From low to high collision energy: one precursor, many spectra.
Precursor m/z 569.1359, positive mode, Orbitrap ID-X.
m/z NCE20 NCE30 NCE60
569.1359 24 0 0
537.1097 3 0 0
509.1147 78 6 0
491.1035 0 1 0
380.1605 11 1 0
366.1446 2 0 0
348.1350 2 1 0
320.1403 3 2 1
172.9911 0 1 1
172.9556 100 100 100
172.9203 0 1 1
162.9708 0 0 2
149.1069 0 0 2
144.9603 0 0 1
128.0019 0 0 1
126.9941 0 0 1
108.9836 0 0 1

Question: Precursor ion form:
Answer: [M+H]+
Question: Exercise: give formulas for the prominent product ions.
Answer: 509.1147 C26H23Cl2N4O3+; 380.1605 C21H22N3O4+; 172.9556 C7H3Cl2O+
Question: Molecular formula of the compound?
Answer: C28H26Cl2N4O5
Question: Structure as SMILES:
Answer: c1cc(CC(NC(=O)c2c(Cl)cccc2Cl)C(=O)OC)ccc1-n1c(=O)c2cc(N(C)C)ccc2n(C)c1=O
Question: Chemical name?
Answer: Carotegrast methyl
